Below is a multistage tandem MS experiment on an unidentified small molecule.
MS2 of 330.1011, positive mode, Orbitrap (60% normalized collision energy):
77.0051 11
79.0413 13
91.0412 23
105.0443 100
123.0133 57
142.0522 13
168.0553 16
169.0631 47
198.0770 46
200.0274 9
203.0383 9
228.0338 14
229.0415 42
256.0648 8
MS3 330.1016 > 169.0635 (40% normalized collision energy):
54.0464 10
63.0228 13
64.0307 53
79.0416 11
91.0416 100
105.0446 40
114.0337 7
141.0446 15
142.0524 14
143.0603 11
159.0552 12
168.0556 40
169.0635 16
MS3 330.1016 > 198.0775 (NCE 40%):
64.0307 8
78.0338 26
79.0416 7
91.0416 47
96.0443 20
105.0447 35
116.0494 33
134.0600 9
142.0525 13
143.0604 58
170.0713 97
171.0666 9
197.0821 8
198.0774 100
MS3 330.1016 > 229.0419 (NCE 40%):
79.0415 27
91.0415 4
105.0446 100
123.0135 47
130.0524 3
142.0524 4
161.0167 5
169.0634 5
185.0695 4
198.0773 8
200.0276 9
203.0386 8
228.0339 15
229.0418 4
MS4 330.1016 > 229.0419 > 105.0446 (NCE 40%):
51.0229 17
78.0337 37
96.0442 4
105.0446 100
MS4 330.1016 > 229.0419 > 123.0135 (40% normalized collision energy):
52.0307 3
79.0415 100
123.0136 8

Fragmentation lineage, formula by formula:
C15H16N5O2S+ -(C5H8O2S)-> C10H8N5+
Question: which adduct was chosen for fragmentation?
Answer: [M+H]+
Question: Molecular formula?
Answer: C15H15N5O2S
Question: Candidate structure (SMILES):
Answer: CCOC(=O)C(C)Sc1ccc2nnc(-c3cccnc3)n2n1
